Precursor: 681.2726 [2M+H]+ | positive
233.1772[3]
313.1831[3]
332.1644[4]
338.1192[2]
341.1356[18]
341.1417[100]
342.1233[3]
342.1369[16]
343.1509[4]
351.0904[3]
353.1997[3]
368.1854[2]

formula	C18H17FN4O2
precursor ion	C36H35F2N8O4+
instrument	Bruker timsTOF Pro 2
collision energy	20 eV
ccs	257.2
